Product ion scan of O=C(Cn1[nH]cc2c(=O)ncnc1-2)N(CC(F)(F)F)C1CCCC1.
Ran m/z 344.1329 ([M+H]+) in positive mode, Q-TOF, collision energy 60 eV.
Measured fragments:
# Dominant, over 30%
119.036 [C5H3N4+],120.020 [C5H2N3O+],122.036,149.046 [C6H5N4O+]
# Intermediate, 5 to 30%
94.040,137.046 [C5H5N4O+]
# Minor, up to 5%
94.030,95.024
Ion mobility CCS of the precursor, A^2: 176.5
